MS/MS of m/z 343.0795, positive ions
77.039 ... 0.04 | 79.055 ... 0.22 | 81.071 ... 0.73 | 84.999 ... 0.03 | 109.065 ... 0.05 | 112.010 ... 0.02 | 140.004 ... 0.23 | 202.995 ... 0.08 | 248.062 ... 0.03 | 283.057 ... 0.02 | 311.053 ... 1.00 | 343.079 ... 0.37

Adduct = [M+H]+
Candidate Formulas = C13H14F4O6 (-1.2 ppm), C14H18N2O4S2 (+4.2 ppm), C9H16FN4O7P (-5.4 ppm), C11H20ClN2O6P (-7.4 ppm); 109 CHNOPSFCl formulas within 10 ppm
Formula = C14H18N2O4S2
Precursor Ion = C14H19N2O4S2+
Smiles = S(C)(=O)(=O)c1sccc1-c1noc(C2CCCC(OC)C2)n1
Instrument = Bruker timsTOF Pro 2
Collision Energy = stepped 20/40/60 eV
